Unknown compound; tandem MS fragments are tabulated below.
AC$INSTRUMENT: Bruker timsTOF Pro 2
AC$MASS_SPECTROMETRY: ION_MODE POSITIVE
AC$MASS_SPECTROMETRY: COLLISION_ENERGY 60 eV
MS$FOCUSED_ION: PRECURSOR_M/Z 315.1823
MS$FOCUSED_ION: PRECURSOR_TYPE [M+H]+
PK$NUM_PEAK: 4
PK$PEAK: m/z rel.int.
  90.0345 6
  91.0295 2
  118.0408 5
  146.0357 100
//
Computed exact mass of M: 314.1743
What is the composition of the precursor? C17H23N4O2+
Which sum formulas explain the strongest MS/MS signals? 146.0357 C7H4N3O+, 118.0408 C6H4N3+, 90.0345 C6H4N+
Note: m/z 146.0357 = C7H4N3O+
Neutral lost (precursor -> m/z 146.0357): C10H19NO
Molecular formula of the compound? C17H22N4O2
How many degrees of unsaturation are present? 9
Notes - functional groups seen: amide; pyrazole
What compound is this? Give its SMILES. O=C(c1cnn2ncccc12)N(CC1CCCO1)C1CCCC1
